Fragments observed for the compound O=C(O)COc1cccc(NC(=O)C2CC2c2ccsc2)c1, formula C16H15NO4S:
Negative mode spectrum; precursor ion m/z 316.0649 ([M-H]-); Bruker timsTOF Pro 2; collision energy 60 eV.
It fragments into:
107.038 25
108.046 100
120.045 10
121.011 8
122.019 17
123.026 16
134.025 26
160.040 11
Ion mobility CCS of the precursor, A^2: 171.6
